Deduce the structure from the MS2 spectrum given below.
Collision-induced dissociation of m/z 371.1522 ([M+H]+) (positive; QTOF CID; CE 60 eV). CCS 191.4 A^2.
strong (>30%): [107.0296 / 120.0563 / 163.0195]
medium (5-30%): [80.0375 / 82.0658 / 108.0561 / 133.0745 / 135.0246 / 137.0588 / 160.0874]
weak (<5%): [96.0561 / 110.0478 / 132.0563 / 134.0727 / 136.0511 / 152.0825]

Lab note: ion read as [M+H]+, so M = 371.1522 - 1.0073 = 370.1449 Da.
Of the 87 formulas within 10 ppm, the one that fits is C19H19FN4O3 (+2.2 ppm, RDBE 12).
Fragment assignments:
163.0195 C9H4FO2+, loss of C10H16N4O
160.0874 C9H10N3+, loss of C10H10FNO3
135.0246 C8H4FO+, loss of C11H16N4O2
133.0745 C8H9N2+, loss of C11H11FN2O3
108.0561 C5H6N3+, loss of C14H14FNO3
107.0296 C7H4F+, loss of C12H16N4O3
82.0658 C5H8N+, loss of C14H12FN3O3
Structural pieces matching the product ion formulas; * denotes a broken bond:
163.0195 *C(=O)c1coc2cc(F)ccc12
160.0874 *CC1CC(*)CN1c1ccncn1
135.0246 *c1coc2cc(F)ccc12
108.0561 *CN(*)c1ccncn1
All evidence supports C19H19FN4O3 with the connectivity c1cc2c(C(=O)NCC3CC(OC)CN3c3ccncn3)coc2cc1F.
